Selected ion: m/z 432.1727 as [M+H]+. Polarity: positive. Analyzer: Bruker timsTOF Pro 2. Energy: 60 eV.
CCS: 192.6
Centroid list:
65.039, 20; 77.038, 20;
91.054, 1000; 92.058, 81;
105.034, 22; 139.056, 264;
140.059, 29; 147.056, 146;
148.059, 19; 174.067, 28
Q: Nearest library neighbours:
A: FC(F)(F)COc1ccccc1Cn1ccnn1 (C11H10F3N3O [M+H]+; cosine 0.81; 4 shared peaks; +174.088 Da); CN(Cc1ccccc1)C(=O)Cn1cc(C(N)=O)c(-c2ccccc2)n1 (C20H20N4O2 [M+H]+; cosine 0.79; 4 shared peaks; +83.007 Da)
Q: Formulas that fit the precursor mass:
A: C17H35ClNO5PS (-1.8 ppm), C25H22FN3O3 (+2.1 ppm), C18H27FN3O6P (+7.6 ppm); 163 CHNOPSFCl formulas within 10 ppm
Q: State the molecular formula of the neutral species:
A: C25H22FN3O3
Q: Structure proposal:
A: COc1ccc(CC(=O)N(Cc2ccccc2)Cc2nc3ccccc3c(=O)[nH]2)cc1F
Q: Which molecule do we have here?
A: N-benzyl-2-(3-fluoro-4-methoxyphenyl)-N-[(4-oxo-3,4-dihydroquinazolin-2-yl)methyl]acetamide
